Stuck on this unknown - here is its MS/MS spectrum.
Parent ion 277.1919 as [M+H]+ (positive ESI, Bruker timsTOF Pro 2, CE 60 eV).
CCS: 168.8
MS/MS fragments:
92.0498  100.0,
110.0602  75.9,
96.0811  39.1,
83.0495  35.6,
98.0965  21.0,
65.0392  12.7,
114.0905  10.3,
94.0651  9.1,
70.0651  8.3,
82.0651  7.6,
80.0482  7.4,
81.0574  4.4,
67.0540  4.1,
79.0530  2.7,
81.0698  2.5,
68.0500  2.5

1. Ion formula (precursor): C16H25N2O2+
2. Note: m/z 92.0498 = C6H6N+
3. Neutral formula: C16H24N2O2
4. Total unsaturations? 6
5. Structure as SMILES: Cc1cccc(OC2CCN(CC3CCOC3)CC2)n1
